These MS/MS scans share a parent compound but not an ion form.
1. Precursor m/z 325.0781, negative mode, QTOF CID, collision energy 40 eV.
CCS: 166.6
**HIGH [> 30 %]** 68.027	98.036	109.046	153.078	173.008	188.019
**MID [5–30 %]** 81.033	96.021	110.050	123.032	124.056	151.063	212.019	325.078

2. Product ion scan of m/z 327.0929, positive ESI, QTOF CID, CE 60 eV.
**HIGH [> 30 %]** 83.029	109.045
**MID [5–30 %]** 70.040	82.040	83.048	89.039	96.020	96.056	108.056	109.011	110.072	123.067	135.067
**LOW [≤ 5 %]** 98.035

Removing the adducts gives 326.0854 from 325.0781 as [M-H]-, 326.0856 from 327.0929 as [M+H]+.
1. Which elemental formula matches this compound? C13H15FN4O3S
2. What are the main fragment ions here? from the [M-H]- precursor, 188.019 C7H7FNO2S-; 173.008 C7H6FO2S-; 153.078 C6H9N4O-; 109.046 C7H6F-; 98.036 C3H4N3O-
3. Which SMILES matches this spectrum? Cc1ccc(F)cc1S(=O)(=O)NC1CCOC1c1ncn[nH]1
